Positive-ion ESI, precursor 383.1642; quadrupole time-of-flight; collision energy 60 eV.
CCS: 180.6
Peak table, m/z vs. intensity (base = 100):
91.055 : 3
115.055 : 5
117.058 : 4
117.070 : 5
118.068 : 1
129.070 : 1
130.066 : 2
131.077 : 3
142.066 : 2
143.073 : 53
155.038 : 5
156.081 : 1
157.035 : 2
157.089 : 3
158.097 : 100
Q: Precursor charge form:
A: [M+H]+
Q: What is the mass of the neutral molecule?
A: 382.1560
Q: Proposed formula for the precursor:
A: C21H24ClN4O+
Q: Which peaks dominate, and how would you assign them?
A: 158.097 C11H12N+; 155.038 C7H8ClN2+; 143.073 C10H9N+
Q: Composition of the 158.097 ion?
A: C11H12N+
Q: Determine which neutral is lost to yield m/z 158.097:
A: C10H12ClN3O
Q: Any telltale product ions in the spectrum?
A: 130.066 = indolylmethyl (quinolinium)
Q: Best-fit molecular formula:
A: C21H23ClN4O
Q: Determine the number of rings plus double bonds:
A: 12
Q: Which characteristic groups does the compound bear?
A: amide, aniline nitrogen, benzene ring, pyridine, indole, piperazine, aryl chloride
Q: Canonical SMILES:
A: N1(c2ccc(Cl)cn2)CCN(C(=O)C(C)c2cn(C)c3ccccc23)CC1
